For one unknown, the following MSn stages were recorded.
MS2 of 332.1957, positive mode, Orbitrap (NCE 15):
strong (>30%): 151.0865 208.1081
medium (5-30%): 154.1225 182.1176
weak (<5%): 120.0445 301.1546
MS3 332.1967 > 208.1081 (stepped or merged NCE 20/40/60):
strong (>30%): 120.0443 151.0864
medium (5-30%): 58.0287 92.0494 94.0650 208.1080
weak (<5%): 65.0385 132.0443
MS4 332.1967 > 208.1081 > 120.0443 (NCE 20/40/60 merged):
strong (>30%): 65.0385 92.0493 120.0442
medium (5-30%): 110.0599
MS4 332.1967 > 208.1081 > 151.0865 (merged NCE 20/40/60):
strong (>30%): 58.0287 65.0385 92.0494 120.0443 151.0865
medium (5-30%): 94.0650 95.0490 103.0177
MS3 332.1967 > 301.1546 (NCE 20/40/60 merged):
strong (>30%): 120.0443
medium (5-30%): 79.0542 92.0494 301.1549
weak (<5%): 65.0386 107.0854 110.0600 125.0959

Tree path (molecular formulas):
C18H26N3O3+ -(C8H12O)-> C10H14N3O2+ -(C3H8N2O)-> C7H6NO+
C18H26N3O3+ -(C8H12O)-> C10H14N3O2+ -(C2H3NO)-> C8H11N2O+
C18H26N3O3+ -(CH5N)-> C17H21N2O3+
1. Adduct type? [M+H]+
2. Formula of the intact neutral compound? C18H25N3O3
3. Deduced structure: CNC(=O)c1ccc(NC(=O)CNC(=O)CCC2CCCC2)cc1
